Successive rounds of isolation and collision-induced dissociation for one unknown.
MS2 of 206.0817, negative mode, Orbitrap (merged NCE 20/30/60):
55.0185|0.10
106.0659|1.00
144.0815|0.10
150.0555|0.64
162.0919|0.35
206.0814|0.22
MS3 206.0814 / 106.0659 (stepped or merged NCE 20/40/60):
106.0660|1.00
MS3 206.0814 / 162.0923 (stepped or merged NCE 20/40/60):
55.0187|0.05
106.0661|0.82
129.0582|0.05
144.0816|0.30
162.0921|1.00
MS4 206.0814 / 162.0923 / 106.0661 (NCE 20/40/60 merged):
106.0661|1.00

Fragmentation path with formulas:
C11H12NO3-, minus C4H4O3 gives C7H8N-
C11H12NO3-, minus CO2 gives C10H12NO-, minus C3H4O gives C7H8N-
Selected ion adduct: [M-H]-
Which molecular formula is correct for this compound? C11H13NO3
Molecular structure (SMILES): CCC(=O)Nc1c(C)cccc1C(=O)O
